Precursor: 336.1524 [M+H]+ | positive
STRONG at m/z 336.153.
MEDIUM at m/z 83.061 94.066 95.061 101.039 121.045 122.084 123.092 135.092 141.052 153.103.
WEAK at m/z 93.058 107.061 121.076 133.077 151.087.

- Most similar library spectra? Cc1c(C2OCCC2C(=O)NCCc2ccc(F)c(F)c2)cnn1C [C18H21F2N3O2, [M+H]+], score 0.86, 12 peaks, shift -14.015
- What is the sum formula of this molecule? C17H19F2N3O2
- Known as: (2R,3R)-N-[2-(3,5-difluorophenyl)ethyl]-2-(1-methyl-1H-pyrazol-5-yl)oxolane-3-carboxamide
- Which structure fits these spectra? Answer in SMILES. Cn1nccc1C1OCCC1C(=O)NCCc1cc(F)cc(F)c1
- MS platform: Bruker timsTOF Pro 2
- Collision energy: stepped 20/40/60 eV
- CCS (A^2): 171.5
